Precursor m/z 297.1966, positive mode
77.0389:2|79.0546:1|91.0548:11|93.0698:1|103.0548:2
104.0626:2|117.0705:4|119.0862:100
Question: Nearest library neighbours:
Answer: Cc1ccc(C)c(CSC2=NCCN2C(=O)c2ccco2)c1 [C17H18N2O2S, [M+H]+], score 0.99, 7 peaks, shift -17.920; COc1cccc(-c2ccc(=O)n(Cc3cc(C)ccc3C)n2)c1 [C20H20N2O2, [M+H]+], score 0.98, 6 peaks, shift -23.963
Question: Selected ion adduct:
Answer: [M+H]+
Question: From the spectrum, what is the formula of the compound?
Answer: C19H24N2O
Question: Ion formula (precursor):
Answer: C19H25N2O+
Question: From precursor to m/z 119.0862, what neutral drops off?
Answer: C10H14N2O
Question: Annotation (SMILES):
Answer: CC(=O)Nc1ccc(CCNCc2c(C)cccc2C)cc1
Question: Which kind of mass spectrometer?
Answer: Bruker timsTOF Pro 2
Question: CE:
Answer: 40 eV
Question: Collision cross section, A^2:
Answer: 173.1
